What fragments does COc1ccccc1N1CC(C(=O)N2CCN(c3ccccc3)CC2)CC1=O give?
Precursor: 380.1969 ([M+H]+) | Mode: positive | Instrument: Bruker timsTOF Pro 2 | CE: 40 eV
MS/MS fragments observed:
Strong, >30%: [121.053 [C7H7NO+]	136.077 [C8H10NO+]]
Medium, 5-30%: [120.045 [C7H6NO+]	245.129 [C14H17N2O2+]]
Weak, <5%: [126.056 [C6H8NO2+]	161.108 [C10H13N2+]	163.124 [C10H15N2+]	217.134 [C13H17N2O+]]
